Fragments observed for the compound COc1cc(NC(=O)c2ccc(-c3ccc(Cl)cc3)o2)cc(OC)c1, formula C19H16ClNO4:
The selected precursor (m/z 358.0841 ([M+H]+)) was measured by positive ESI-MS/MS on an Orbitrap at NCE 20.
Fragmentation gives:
179.0260;100 C10H8ClO+, 180.0657;60 C9H10NO3+, 155.0703;30, 358.0843;25 C19H17ClNO4+, 205.0055;11 C11H6ClO2+, 198.0763;6, 144.0571;4, 152.0707;3 C8H10NO2+
